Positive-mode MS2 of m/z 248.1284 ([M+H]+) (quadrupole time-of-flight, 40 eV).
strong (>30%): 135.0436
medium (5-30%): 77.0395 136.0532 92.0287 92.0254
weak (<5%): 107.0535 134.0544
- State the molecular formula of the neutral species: C14H17NO3
- Please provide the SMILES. Cc1ccccc1CCC(=O)NC1(C(=O)O)CC1
